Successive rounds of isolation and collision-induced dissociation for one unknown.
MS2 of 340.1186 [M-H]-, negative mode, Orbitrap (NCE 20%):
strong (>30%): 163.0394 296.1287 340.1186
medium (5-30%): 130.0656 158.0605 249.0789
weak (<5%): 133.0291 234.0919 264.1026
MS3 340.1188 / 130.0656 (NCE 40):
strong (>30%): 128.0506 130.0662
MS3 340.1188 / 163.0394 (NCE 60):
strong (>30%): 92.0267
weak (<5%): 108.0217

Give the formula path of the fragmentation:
C19H18NO5-, minus C10H10O5 gives C9H8N-
C19H18NO5-, minus C10H11NO2 gives C9H7O3-
Question: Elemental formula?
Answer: C19H19NO5
Question: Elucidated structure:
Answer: O=C(O)c1cccc2c1CCN(C(=O)c1cc(OC)ccc1OC)C2
